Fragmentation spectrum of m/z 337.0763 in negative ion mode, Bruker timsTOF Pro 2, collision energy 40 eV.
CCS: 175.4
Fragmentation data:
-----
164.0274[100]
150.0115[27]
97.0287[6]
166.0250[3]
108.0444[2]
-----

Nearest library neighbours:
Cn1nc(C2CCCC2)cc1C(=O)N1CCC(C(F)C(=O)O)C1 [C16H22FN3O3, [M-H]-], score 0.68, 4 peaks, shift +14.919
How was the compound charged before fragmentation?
[M-H]-
Candidate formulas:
C16H16ClFN2O3 (+0.7 ppm), C22H11FN2O (-5.8 ppm), C14H16Cl2N6 (+6.6 ppm); 99 CHNOPSFCl formulas within 10 ppm
Molecular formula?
C16H16ClFN2O3
Which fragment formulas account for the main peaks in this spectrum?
164.0274 C9H7ClN-, 150.0115 C8H5ClN-, 97.0287 C5H5O2-
What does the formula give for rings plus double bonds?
9
Best-matching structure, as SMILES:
Cn1c(C(=O)N2CCC(C(F)C(=O)O)C2)c(Cl)c2ccccc21
